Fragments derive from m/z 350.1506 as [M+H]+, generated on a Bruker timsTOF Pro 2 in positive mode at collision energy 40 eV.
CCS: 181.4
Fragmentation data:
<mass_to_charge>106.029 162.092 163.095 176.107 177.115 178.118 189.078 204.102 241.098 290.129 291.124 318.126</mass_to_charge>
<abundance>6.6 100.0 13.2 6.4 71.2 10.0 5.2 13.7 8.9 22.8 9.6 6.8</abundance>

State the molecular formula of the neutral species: C20H19N3O3. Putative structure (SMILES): COc1ccc(C)c2c1N(C(=O)c1cc(-c3cccnc3)on1)CCC2.
